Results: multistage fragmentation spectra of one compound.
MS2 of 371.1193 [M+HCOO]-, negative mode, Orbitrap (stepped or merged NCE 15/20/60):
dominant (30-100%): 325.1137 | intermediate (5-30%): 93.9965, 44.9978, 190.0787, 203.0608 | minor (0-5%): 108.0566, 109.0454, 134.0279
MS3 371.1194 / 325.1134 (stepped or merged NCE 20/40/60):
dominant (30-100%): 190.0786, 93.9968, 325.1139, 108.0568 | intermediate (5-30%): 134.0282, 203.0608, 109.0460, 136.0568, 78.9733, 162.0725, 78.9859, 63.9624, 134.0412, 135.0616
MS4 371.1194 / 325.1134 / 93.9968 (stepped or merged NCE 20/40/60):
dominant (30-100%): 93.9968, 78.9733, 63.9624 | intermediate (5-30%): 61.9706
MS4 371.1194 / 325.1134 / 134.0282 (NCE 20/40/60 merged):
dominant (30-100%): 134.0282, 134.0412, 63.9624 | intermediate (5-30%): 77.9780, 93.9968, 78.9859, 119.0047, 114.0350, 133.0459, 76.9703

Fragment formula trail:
C15H20FN4O4S-, minus CH2O2 gives C14H18FN4O2S-, minus C13H14FN3 gives CH4NO2S-
C15H20FN4O4S-, minus CH2O2 gives C14H18FN4O2S-, minus C10H10FN3 gives C4H8NO2S-
{"formula": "C14H19FN4O2S", "smiles": "O=S(C)(=O)NC(C)(C)c1cn(Cc2ccc(F)cc2C)nn1"}
